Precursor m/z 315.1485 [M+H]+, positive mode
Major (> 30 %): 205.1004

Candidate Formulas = C13H22N4O3S (-0.1 ppm), C13H28ClO4P (-0.5 ppm), C11H24F2N4S2 (+0.6 ppm), C15H23ClF4 (-3.9 ppm), C15H23ClN2O3 (+4.8 ppm); 19 CHNOPSFCl formulas within 5 ppm
Formula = C13H22N4O3S
Smiles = Cc1ccc(OCC2CCN(S(=O)(=O)N(C)C)CC2)nn1
Instrument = Orbitrap ID-X
Collision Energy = 20% (normalized)
